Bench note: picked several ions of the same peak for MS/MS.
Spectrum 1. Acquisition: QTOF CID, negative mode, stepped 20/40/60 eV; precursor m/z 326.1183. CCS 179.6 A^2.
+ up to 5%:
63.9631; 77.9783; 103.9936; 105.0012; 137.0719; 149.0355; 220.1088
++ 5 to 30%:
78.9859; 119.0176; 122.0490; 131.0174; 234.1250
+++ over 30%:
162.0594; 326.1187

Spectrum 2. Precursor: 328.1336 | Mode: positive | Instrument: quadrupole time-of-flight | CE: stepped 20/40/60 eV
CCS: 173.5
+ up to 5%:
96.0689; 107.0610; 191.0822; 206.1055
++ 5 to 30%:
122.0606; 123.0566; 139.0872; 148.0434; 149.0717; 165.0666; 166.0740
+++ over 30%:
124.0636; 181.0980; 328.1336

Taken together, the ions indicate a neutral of 327.1256 from 326.1183 as [M-H]-, 327.1263 from 328.1336 as [M+H]+.
{"formula": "C14H21N3O4S", "fragments": "from the [M-H]- precursor, 234.1250 C12H16N3O2-, 162.0594 C6H12NO2S-, 131.0174 C5H7O2S-, 122.0490 C6H6N2O-, 119.0176 C4H7O2S-", "smiles": "COc1ccc(NC(=O)CC2CS(=O)(=O)CCN2C)c(C)n1"}
